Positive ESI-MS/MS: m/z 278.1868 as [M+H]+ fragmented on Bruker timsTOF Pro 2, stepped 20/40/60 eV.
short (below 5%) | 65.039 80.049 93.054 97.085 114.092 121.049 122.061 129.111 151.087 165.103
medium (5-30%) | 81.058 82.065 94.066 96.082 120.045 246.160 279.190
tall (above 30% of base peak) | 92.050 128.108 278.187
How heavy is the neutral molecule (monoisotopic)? 277.1790
Which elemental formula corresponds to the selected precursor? C15H24N3O2+
Suggest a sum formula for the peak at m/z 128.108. C7H14NO+
Give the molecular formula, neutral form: C15H23N3O2
Translate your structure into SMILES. COC1CC(CN(C)C(=O)c2cccnc2C)N(C)C1
